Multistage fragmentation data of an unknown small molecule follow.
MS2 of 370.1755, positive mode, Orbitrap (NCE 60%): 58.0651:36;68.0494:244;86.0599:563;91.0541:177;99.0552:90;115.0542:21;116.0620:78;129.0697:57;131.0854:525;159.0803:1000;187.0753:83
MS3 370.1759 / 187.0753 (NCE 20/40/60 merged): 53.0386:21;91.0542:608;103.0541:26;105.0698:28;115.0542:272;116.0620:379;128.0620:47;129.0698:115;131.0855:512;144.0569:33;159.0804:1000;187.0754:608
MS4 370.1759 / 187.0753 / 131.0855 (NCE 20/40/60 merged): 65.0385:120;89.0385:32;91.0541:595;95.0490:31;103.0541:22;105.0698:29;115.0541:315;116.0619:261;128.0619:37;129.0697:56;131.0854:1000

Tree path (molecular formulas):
C20H24N3O4+, minus C8H13N3O2 gives C12H11O2+, minus C2O2 gives C10H11+
Question: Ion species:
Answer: [M+H]+
Question: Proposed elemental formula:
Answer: C20H23N3O4
Question: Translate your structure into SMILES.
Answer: CCc1nnc(C2CC(O)CN2C(=O)Cc2coc3cc(C)c(C)cc23)o1
